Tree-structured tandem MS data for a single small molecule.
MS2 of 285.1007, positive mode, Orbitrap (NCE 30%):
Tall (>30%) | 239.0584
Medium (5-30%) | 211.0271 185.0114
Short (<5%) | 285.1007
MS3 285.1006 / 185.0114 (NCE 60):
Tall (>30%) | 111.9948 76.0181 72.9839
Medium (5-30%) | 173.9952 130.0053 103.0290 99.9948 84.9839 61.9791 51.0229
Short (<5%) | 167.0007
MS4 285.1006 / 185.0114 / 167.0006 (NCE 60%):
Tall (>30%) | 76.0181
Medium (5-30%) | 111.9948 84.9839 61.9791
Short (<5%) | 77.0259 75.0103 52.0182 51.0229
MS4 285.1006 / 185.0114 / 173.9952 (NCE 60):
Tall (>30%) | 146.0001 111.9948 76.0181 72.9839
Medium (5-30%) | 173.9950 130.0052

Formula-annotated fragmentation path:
C13H18ClN2O3+, minus C6H12O gives C7H6ClN2O2+, minus H2O gives C7H4ClN2O+
Determine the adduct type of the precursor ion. [M+H]+
Empirical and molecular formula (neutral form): C13H17ClN2O3
Connectivity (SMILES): CCOC1CCCN(c2ncc(C(=O)O)cc2Cl)C1
